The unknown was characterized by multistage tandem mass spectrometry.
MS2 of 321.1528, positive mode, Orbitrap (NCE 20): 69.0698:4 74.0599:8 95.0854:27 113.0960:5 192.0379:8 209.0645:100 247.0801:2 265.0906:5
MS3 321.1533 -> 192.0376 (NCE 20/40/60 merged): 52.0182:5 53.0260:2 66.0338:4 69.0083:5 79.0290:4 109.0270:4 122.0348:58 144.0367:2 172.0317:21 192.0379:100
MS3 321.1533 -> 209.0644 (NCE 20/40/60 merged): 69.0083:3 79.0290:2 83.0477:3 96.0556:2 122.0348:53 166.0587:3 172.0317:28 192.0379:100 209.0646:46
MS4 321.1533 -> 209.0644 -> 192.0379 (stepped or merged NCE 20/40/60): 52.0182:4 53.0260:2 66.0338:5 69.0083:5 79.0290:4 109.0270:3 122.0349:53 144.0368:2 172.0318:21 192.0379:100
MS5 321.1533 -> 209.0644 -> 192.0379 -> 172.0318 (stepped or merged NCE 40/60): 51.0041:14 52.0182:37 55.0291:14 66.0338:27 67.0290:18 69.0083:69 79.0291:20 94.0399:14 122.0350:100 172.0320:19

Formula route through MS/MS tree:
C13H20F3N4O2+ -(C7H15NO)-> C6H5F3N3O+
C13H20F3N4O2+ -(C7H12O)-> C6H8F3N4O+ -(H3N)-> C6H5F3N3O+ -(FH)-> C6H4F2N3O+
Which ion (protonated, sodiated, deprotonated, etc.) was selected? [M+H]+
Which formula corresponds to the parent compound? C13H19F3N4O2
Deduced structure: CC1(C)CC(NC(=O)Nc2ccn(CC(F)(F)F)n2)CCO1
Molecule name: 1-(2,2-dimethyloxan-4-yl)-3-[1-(2,2,2-trifluoroethyl)-1H-pyrazol-3-yl]urea
